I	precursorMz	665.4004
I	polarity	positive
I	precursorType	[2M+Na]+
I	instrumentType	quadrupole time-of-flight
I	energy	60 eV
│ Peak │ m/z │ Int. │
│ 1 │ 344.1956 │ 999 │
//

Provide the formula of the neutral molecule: C17H27N3O3.
